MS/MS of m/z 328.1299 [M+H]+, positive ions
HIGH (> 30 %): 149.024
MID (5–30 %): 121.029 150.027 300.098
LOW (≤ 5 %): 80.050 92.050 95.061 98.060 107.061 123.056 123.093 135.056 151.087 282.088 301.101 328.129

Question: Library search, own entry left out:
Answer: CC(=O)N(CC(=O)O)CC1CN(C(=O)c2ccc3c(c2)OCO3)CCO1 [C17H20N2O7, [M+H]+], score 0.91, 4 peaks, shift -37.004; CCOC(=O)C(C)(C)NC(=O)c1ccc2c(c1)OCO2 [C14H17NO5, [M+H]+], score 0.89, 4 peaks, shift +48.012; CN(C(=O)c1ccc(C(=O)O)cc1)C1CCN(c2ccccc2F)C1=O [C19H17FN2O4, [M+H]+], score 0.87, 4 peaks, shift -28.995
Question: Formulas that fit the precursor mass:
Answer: C17H17N3O4 (+2.2 ppm), C13H24F2NO2PS (-2.2 ppm), C20H16F3N (-2.6 ppm), C13H23ClFNO5 (-6.9 ppm); 50 CHNOPSFCl formulas within 10 ppm
Question: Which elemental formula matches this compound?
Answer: C17H17N3O4
Question: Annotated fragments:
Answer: 300.098 C15H14N3O4+; 149.024 C8H5O3+; 121.029 C7H5O2+
Question: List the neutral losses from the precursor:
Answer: C2H4 (ethylene) to 300.098
Question: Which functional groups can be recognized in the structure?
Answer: carboxylic acid; amide; benzene ring; pyrimidine
Question: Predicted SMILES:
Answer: CCn1cnc2c(c1=O)CCN(C(=O)c1ccc(C(=O)O)cc1)C2
Question: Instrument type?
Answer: Bruker timsTOF Pro 2
Question: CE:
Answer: 40 eV
Question: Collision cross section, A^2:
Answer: 185.2
